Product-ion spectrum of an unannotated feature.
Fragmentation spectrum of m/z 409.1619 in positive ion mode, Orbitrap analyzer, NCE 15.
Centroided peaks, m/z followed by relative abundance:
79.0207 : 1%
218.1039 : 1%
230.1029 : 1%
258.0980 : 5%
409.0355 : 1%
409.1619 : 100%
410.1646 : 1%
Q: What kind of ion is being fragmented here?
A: [M+H]+
Q: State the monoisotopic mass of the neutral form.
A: 408.1546
Q: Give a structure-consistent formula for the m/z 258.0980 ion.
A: C12H12N5O2+
Q: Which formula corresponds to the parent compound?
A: C20H20N6O4
Q: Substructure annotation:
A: ester, amide, methoxy, benzene ring, pyrrolidine, pyrimidine
Q: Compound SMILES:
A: COC(=O)c1ccc(NC(=O)Cn2cnc3nc(N4CCCC4)ncc3c2=O)cc1
